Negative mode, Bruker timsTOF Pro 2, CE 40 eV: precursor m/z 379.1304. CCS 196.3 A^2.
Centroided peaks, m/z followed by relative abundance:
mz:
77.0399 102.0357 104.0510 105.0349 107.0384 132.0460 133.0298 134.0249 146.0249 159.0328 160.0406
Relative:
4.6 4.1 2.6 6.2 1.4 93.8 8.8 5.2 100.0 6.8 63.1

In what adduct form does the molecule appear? [M-H]-. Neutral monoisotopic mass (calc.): 380.1372. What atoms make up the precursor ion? C21H19N2O5-. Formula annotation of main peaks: 160.0406 C9H6NO2-, 159.0328 C9H5NO2-, 146.0249 C8H4NO2-, 134.0249 C7H4NO2-, 133.0298 C8H5O2-, 132.0460 C8H6NO-, 105.0349 C7H5O-, 77.0399 C6H5-. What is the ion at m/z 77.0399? C6H5-. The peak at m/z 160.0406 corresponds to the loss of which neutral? C12H13NO3. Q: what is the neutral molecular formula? C21H20N2O5. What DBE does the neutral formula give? 13. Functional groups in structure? amide; imide; benzene ring. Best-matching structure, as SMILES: O=C(CN1C(=O)c2ccccc2C1=O)Nc1cccc(OCC2CCCO2)c1. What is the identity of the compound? 2-(1,3-dioxo-2,3-dihydro-1H-isoindol-2-yl)-N-{3-[(oxolan-2-yl)methoxy]phenyl}acetamide.
